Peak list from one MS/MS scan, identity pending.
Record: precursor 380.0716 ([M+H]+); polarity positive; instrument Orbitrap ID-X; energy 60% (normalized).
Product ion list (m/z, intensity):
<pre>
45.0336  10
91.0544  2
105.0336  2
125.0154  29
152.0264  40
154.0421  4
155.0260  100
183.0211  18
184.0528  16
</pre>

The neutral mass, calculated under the [M+H]+ assumption, is 380.0716 - 1.0073 = 379.0643 Da.
Of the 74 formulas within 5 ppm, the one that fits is C18H18ClNO4S (-0.5 ppm, RDBE 10).
The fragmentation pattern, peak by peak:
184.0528 C9H11ClNO+, loss of C9H8O3S
183.0211 C9H8ClO2+, loss of C9H11NO2S
155.0260 C8H8ClO+, loss of C10H11NO3S
152.0264 C8H7ClN+, loss of C10H12O4S
125.0154 C7H6Cl+, loss of C11H13NO4S; chlorobenzyl
Substructure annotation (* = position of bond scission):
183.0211 *C(C(=O)OC)c1ccccc1Cl
155.0260 *C(=O)C(*)c1ccccc1Cl
125.0154 *C(*)c1ccccc1Cl
Our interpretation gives vicagrel (C18H18ClNO4S): COC(=O)C(c1ccccc1Cl)N1CCc2sc(OC(C)=O)cc2C1
